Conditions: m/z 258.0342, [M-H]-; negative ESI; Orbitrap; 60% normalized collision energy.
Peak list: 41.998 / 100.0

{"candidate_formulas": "C11H11ClFNO3 (+1.3 ppm), C10H11FNO4P (+1.9 ppm), C7H10ClN7S (+3.0 ppm), C7H9F4N3OS (+4.8 ppm); 16 CHNOPSFCl formulas within 5 ppm", "formula": "C11H11ClFNO3", "precursor_ion": "C11H10ClFNO3-", "diagnostic_ions": "41.998 = cyanate", "smiles": "Cc1cc(C(=O)NC(C)C(=O)O)c(Cl)cc1F"}
